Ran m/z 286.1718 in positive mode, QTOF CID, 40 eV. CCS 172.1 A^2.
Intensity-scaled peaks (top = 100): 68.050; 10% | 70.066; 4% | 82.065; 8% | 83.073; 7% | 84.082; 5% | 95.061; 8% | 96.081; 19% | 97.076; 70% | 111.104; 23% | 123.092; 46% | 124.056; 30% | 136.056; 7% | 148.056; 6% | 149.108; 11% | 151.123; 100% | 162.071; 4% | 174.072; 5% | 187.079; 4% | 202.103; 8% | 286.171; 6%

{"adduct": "[M+H]+", "formula": "C17H20FN3", "smiles": "N#CCCCN1CCC(c2c[nH]c3cc(F)ccc23)CC1"}
